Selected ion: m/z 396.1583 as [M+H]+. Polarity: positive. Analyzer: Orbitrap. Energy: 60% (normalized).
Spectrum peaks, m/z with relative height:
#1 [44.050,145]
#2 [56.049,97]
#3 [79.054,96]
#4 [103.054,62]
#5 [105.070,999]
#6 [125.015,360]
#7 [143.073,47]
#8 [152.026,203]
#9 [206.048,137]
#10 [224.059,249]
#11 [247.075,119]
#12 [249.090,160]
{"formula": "C21H22ClN5O", "smiles": "C(=O)(NC(C)c1ccccc1)N1CCn2c(Cc3ccccc3Cl)nnc2C1"}
